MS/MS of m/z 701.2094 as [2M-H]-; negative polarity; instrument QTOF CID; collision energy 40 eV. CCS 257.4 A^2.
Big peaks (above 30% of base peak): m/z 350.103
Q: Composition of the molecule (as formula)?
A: C18H16F3NO3
